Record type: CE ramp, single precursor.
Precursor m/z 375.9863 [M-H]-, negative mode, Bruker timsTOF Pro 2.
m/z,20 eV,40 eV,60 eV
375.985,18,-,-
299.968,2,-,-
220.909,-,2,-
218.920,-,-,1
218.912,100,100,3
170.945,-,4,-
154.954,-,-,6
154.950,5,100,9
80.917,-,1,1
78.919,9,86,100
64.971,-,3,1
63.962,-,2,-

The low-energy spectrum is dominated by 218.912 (C6H4BrO2S-), the high-energy spectrum by 78.919 (Br-).
1. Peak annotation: 218.912 C6H4BrO2S-; 154.950 C6H4Br-; 78.919 Br-
2. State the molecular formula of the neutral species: C13H16BrNO5S
3. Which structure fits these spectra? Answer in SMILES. COCC1(C(=O)O)CCCN1S(=O)(=O)c1ccc(Br)cc1
